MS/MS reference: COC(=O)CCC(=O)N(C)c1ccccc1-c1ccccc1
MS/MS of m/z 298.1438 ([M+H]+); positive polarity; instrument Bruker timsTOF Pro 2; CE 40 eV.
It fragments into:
strong (>30%): 184.1127 [C13H14N+] 195.0686 [C13H9NO+] 210.0922 [C14H12NO+]
medium (5-30%): 115.0394 [C5H7O3+] 169.0890 [C12H11N+] 182.0975 [C13H12N+] 238.1236 [C16H16NO+] 266.1183 [C17H16NO2+]
Ion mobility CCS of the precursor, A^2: 164.2
